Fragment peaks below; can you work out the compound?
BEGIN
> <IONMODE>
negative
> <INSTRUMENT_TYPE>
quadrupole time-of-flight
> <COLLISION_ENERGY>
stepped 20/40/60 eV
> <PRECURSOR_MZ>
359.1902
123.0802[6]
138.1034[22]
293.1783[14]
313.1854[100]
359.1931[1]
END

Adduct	[M+HCOO]-
Neutral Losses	CH2O2 (formic acid from the adduct) to 313.1854
Formula	C15H24F2N4O
Name	1-[2-(3,3-difluorocyclopentyl)ethyl]-3-[1-methyl-3-(propan-2-yl)-1H-pyrazol-4-yl]urea
Smiles	C1(CCNC(=O)Nc2cn(C)nc2C(C)C)CCC(F)(F)C1
